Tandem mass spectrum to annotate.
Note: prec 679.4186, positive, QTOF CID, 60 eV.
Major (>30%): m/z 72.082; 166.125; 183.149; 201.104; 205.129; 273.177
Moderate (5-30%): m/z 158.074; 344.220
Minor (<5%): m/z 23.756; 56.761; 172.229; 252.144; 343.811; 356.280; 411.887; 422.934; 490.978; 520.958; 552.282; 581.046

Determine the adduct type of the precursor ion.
[2M+H]+
What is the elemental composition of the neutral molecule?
C19H25N5O
Chemical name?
(1S,3R)-N-[(1H-imidazol-2-yl)(pyridin-3-yl)methyl]-3-(pyrrolidine-1-carbonyl)cyclopentan-1-amine
Structure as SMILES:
O=C(C1CCC(NC(c2cccnc2)c2ncc[nH]2)C1)N1CCCC1
